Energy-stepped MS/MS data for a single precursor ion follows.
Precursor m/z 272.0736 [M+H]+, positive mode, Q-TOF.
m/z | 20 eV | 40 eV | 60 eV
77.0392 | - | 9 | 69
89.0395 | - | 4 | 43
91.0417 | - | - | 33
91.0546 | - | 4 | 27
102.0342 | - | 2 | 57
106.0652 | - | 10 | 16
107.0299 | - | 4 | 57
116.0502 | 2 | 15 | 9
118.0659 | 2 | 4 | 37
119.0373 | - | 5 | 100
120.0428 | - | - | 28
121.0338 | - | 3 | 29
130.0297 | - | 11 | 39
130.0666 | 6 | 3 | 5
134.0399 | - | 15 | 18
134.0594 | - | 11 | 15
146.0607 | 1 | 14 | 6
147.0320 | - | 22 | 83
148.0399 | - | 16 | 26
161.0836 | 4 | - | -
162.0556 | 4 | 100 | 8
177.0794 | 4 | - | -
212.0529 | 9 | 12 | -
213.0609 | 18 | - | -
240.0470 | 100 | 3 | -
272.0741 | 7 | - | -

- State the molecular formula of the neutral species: C12H11F2NO4
- Molecular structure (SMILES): COC(=O)c1cc2c(OC(F)F)c(OC)ccc2[nH]1
- What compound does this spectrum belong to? methyl 4-(difluoromethoxy)-5-methoxy-1H-indole-2-carboxylate
